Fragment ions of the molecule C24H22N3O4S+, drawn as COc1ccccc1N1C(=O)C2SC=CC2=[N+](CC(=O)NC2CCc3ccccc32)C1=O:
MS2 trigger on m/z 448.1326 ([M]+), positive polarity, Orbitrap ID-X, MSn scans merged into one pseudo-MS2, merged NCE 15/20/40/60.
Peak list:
[65.0385, 5] (C5H5+)
[68.9792, 6] (C3HS+)
[82.9949, 6] (C4H3S+)
[91.0541, 22] (C7H7+)
[110.0058, 34] (C5H4NS+)
[115.0541, 21] (C9H7+)
[117.0697, 100] (C9H9+)
[138.0007, 95] (C6H4NOS+)
[156.0112, 35] (C6H6NO2S+)
[287.0487, 10] (C14H11N2O3S+)
[315.0435, 84] (C15H11N2O4S+)
[332.0699, 42] (C15H14N3O4S+)
